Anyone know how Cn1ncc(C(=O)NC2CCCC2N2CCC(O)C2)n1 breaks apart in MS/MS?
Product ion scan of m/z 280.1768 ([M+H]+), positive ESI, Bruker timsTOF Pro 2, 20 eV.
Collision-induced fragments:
[193.109, 1.00] [C9H13N4O+] [280.177, 0.97] [C13H22N5O2+] [127.062, 0.12] [C4H7N4O+] [110.036, 0.07] [C4H4N3O+]
CCS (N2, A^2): 166.1
